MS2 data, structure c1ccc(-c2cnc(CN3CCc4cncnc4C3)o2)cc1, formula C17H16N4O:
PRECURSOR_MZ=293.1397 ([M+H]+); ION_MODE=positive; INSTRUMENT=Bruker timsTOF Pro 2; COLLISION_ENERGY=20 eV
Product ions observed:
{158.0606, 1.00}; {135.0794, 0.33}; {103.0543, 0.15}; {148.0874, 0.12}; {160.0761, 0.11}; {293.1399, 0.05}; {134.0720, 0.04}
